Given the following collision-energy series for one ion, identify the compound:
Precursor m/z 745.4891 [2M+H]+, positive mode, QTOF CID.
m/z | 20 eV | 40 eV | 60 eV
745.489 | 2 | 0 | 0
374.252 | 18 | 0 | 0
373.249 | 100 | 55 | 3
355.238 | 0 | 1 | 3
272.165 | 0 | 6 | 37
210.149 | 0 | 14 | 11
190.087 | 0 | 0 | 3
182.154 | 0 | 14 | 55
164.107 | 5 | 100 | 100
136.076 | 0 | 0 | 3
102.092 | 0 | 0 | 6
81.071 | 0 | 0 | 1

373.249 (C22H33N2O3+) dominates at low energy and 164.107 (C10H14NO+) at high energy.
1. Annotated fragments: 373.249 C22H33N2O3+, 272.165 C17H22NO2+, 210.149 C12H20NO2+, 182.154 C11H20NO+, 164.107 C10H14NO+
2. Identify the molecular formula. C22H32N2O3
3. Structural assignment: CC1CCN(C(=O)C2CCC(NC(=O)C(C)(C)C)CC2)c2c(O)cccc21
4. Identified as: N-[4-(8-hydroxy-4-methyl-1,2,3,4-tetrahydroquinoline-1-carbonyl)cyclohexyl]-2,2-dimethylpropanamide
